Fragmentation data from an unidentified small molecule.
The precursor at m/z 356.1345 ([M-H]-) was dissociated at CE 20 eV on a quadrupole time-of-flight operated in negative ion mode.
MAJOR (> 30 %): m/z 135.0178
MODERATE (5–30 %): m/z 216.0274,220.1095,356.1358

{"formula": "C15H18F3N5O2", "smiles": "O=C(Cc1noc(Cn2ccc(C(F)(F)F)n2)n1)NC1CCCCC1"}
